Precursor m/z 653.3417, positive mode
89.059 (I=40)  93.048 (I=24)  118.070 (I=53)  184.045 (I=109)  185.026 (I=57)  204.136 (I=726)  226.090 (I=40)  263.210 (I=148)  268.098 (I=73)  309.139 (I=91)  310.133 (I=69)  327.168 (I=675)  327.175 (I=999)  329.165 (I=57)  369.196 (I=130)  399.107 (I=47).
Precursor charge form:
[2M+H]+
MolecularFormula:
C16H26N2O3S
Ion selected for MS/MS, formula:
C32H53N4O6S2+
Peak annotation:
226.090 C11H16NO2S+, 204.136 C13H18NO+
Suggested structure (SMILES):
CC(C)NS(=O)(=O)Cc1ccccc1CNC(=O)C(C)(C)C
Which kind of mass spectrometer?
Bruker timsTOF Pro 2
Which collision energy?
stepped 20/40/60 eV
Collision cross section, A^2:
257.6
